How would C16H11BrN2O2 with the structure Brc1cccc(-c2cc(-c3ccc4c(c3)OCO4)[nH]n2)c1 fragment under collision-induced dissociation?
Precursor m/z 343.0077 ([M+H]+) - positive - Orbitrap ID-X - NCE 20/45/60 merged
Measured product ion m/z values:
[103.0416:25]
[104.0494:74]
[132.0444:28]
[135.0441:60]
[152.0622:120]
[176.0626:25]
[177.0702:86]
[178.0780:1000]
[179.0731:28]
[181.9603:54]
[205.0763:58]
[206.0842:90]
[207.0918:27]
[234.0792:63]
[256.9966:110]
[263.0821:179]
[264.0898:610]
[285.0029:817]
[312.9977:212]
[343.0079:860]
